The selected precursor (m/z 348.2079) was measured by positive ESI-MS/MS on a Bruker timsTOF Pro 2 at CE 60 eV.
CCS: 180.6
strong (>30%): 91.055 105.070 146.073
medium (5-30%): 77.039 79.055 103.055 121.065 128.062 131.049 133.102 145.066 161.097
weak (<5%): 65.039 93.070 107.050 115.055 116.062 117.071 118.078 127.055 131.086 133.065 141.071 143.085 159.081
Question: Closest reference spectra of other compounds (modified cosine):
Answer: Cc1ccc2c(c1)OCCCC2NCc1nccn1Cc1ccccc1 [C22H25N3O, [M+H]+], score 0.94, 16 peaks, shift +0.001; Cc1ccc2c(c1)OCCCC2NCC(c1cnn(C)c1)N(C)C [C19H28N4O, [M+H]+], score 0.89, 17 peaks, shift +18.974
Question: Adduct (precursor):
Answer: [M+H]+
Question: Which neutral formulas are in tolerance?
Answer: C19H26FN3O2 (-0.8 ppm), C10H28F2N7O2P (-1.1 ppm), C22H25N3O (+2.5 ppm); 26 CHNOPSFCl formulas within 10 ppm
Question: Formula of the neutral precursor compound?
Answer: C22H25N3O
Question: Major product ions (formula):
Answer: 161.097 C11H13O+, 146.073 C8H8N3+, 145.066 C10H9O+, 133.102 C10H13+, 131.049 C9H7O+, 121.065 C8H9O+, 105.070 C8H9+, 91.055 C7H7+
Question: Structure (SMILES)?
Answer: Cc1ccc2c(c1)C(NCc1nccn1Cc1ccccc1)CCCO2
